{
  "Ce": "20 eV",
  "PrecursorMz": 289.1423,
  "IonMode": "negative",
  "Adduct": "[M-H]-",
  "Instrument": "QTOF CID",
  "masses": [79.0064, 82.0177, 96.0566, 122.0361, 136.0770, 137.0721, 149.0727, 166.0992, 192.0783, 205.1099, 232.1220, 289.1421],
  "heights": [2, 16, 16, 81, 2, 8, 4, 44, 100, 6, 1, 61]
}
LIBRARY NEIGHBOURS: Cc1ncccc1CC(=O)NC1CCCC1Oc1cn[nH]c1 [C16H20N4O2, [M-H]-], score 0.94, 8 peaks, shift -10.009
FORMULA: C13H18N6O2
SMILES: Cn1nncc1CC(=O)NC1CCCC1Oc1cn[nH]c1
